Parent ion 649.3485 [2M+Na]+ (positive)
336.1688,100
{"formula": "C18H23N3O2", "precursor_ion": "C36H46N6NaO4+", "fragments": "336.1688 C18H23N3NaO2+", "instrument": "Bruker timsTOF Pro 2", "collision_energy": "20/40/60 eV combined", "ccs": "272.6"}
